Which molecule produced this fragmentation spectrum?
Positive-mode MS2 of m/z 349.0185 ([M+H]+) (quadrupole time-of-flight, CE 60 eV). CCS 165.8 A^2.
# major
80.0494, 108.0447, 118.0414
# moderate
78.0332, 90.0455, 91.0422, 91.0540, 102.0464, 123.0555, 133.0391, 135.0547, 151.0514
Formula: C15H13BrN2O3
Smiles: O=C(NCc1ccc(O)nc1)C1Cc2cc(Br)ccc2O1
